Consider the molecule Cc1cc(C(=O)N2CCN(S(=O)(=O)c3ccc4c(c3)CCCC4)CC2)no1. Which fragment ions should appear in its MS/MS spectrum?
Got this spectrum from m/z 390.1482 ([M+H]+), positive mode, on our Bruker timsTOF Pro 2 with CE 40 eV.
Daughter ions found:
No.	mz	Relative intensity	Annotation
1	131.086	100	C10H11+
2	91.054	26	C7H7+
3	159.093	9
4	129.070	8	C10H9+
5	116.062	8	C9H8+
6	152.082	5	C7H10N3O+
7	195.048	5	C10H11O2S+
CCS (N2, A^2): 194.3
